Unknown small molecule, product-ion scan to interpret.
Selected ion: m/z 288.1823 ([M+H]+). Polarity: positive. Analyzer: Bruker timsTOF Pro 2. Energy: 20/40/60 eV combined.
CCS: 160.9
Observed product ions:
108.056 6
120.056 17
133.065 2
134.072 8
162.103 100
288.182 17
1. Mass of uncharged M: 287.1746
2. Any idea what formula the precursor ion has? C15H22N5O+
3. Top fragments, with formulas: 162.103 C9H12N3+; 134.072 C7H8N3+; 120.056 C6H6N3+; 108.056 C5H6N3+
4. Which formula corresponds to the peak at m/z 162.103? C9H12N3+
5. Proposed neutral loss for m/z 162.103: C6H10N2O
6. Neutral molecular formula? C15H21N5O
7. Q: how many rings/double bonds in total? 8
8. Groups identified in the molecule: tertiary amine, aniline nitrogen, pyrrolidine
9. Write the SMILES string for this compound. Cc1cc(CN(C)CC2CCCN2c2cccnn2)on1
